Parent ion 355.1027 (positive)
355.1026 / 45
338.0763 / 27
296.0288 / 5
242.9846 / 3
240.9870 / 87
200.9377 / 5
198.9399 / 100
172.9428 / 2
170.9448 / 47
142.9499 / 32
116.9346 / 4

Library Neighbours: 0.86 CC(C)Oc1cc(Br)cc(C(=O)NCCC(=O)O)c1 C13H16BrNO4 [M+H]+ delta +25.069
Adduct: [M+H]+
Formula: C16H23BrN2O2
Smiles: CC(C)Oc1cc(Br)cc(C(=O)N2CCC(N)CC2C)c1
Name: 1-[3-bromo-5-(propan-2-yloxy)benzoyl]-2-methylpiperidin-4-amine
Instrument: Bruker timsTOF Pro 2
Collision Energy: stepped 20/40/60 eV
